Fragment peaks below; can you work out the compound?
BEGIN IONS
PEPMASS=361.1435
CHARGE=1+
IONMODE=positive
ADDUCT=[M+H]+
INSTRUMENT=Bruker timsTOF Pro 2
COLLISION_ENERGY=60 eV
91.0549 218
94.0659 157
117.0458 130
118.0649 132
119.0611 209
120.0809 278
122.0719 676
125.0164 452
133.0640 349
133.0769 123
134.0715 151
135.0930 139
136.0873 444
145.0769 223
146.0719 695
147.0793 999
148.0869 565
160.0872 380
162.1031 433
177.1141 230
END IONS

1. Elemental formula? C18H21ClN4O2
2. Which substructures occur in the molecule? amide; benzene ring; piperidine; pyrimidine; aryl chloride
3. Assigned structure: Cc1cc(OCC(=O)N2CCCC(c3ccnc(N)n3)C2)ccc1Cl
